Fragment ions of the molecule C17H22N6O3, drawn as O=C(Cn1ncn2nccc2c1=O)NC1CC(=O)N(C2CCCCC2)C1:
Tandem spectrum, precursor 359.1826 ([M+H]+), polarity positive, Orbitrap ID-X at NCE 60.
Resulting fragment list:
-----
84.044 <100.0>
149.046 <39.1>
55.054 <13.2>
166.123 <7.3>
83.085 <7.2>
95.024 <6.3>
56.049 <4.4>
190.050 <2.9>
113.034 <2.7>
-----
